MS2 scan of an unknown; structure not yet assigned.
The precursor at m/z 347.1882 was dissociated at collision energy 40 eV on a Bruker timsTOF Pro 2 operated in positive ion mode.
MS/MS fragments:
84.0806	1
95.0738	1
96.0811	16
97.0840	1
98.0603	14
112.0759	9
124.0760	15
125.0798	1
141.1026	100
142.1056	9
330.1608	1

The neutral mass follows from [M+H]+ as 347.1882 - 1.0073 = 346.1809 Da.
Of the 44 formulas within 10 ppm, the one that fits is C18H23FN4O2 (+1.2 ppm, RDBE 9).
Explained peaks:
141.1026 C7H13N2O+, loss of C11H11FN2O
124.0760 C7H10NO+, loss of C11H14FN3O
112.0759 C6H10NO+, loss of C12H14FN3O
98.0603 C5H8NO+, loss of C13H16FN3O
96.0811 C6H10N+, loss of C12H14FN3O2
Each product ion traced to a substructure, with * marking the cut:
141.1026 *CN1CCC(C(N)=O)CC1
96.0811 *CN1CCC(*)CC1
Our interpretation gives 1-({[(4-cyano-2-fluorophenyl)methyl](ethyl)carbamoyl}methyl)piperidine-4-carboxamide (C18H23FN4O2): CCN(Cc1ccc(C#N)cc1F)C(=O)CN1CCC(C(N)=O)CC1
